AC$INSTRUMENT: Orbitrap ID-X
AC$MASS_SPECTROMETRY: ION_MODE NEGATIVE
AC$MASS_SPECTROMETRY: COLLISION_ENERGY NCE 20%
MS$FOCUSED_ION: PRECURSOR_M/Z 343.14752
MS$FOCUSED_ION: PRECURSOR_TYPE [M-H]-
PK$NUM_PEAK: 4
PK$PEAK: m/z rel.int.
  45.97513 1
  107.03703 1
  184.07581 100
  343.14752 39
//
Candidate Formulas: C18H26ClFO3 (-1.9 ppm), C19H24N2O2S (-3.1 ppm), C19H21FN2O3 (+3.4 ppm), C14H27F2O5P (-4.7 ppm); 32 CHNOPSFCl formulas within 5 ppm
Formula: C19H24N2O2S
Precursor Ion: C19H23N2O2S-
Smiles: CC(C)OCCCNC(=S)Nc1ccc(Oc2ccccc2)cc1
Name: 1-(4-phenoxyphenyl)-3-[3-(propan-2-yloxy)propyl]thiourea
